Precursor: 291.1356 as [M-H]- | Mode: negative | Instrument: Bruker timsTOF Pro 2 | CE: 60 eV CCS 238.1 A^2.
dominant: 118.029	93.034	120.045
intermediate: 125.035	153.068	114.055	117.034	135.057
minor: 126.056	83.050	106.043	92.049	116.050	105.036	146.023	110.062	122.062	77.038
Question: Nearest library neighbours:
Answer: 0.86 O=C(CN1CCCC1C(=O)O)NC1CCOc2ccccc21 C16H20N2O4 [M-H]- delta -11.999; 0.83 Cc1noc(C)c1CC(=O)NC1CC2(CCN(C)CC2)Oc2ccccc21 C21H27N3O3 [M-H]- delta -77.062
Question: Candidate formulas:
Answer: C15H20N2O4 (+1.9 ppm), C10H21ClN6O2 (+4.9 ppm), C15H23ClF2O (+8.0 ppm); 23 CHNOPSFCl formulas within 10 ppm
Question: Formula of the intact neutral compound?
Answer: C15H20N2O4
Question: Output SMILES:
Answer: COc1ccccc1CNC(=O)CN1CCCC1C(=O)O
